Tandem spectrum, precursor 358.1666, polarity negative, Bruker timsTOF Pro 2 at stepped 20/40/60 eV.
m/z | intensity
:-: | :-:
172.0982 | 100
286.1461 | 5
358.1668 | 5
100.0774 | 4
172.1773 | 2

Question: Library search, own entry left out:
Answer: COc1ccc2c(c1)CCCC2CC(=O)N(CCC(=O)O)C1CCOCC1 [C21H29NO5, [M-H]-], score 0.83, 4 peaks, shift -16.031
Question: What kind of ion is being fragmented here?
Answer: [M-H]-
Question: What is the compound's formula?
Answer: C20H25NO5
Question: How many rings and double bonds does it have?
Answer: 9
Question: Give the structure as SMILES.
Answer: o1cc(CC(=O)N(CCC(=O)O)C2CCOCC2)c2cc(C)c(C)cc12
